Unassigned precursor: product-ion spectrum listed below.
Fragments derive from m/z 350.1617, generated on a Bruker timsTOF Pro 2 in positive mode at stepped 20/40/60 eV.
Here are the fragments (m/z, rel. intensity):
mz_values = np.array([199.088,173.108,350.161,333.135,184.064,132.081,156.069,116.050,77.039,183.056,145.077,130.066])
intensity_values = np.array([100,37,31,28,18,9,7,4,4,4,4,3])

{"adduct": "[M+H]+", "neutral_losses": "H3N (ammonia) to 333.135", "formula": "C19H19N5O2", "name": "N-[3-(carbamoylamino)phenyl]-5-ethyl-1-phenyl-1H-pyrazole-4-carboxamide", "smiles": "c1cccc(-n2ncc(C(=O)Nc3cccc(NC(N)=O)c3)c2CC)c1"}
